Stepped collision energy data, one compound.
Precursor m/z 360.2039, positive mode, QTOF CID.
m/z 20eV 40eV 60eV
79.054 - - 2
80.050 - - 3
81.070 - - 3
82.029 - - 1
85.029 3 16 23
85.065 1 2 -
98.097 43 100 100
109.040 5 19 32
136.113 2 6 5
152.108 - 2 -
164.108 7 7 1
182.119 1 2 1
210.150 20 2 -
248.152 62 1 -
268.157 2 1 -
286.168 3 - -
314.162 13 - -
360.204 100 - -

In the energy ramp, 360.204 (C18H26N5O3+) starts as the base peak and 98.097 (C6H12N+) ends as it.
Q: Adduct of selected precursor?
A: [M+H]+
Q: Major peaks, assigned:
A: 314.162 C16H20N5O2+; 248.152 C12H18N5O+; 210.150 C12H20NO2+; 109.040 C5H5N2O+; 98.097 C6H12N+; 85.029 C4H5O2+
Q: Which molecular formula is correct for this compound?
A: C18H25N5O3
Q: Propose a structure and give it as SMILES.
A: n1c(C2CCCCCN2C(=O)C2CC2OCC)noc1-c1cnn(C)c1
Q: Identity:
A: 1-(2-ethoxycyclopropanecarbonyl)-2-[5-(1-methyl-1H-pyrazol-4-yl)-1,2,4-oxadiazol-3-yl]azepane
